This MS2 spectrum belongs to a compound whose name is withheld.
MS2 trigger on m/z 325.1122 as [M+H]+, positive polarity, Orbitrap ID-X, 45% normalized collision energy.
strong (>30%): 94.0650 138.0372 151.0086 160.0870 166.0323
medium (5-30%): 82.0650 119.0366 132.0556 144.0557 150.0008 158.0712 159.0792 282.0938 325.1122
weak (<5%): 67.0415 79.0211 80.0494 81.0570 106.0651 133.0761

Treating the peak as [M+H]+ leaves a neutral of 325.1122 - 1.0073 = 324.1049 Da.
Formula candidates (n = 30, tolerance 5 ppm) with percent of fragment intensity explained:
C17H16N4OS +1.4 ppm, 100%
C14H17FN4O2S -2.2 ppm, 100%
C15H21N2O2PS -3.7 ppm, 64%
C16H21ClN2OS -4.3 ppm, 64%
Rather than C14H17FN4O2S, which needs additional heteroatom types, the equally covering C17H16N4OS is selected (+1.4 ppm, RDBE 12).
Explained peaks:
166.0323 C8H8NOS+, loss of C9H9N3
160.0870 C9H10N3+, loss of C8H7NOS
159.0792 C9H9N3+, loss of C8H8NOS
151.0086 C7H5NOS+, loss of C10H12N3
150.0008 C7H4NOS+, loss of C10H13N3
138.0372 C7H8NS+, loss of C10H9N3O
132.0556 C7H6N3+, loss of C10H11NOS
119.0366 C7H5NO+, loss of C10H12N3S
94.0650 C6H8N+, loss of C11H9N3OS
Bond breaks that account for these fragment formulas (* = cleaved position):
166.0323 *C(=O)Nc1ccccc1SC
160.0870 *c1ccc2nc(C3CC3)cn2n1
159.0792 *c1ccc2nc(C3CC3)cn2n1
151.0086 *Sc1ccccc1NC(*)=O
Hence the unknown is CSc1ccccc1NC(=O)c1ccc2nc(C3CC3)cn2n1, corresponding to C17H16N4OS.
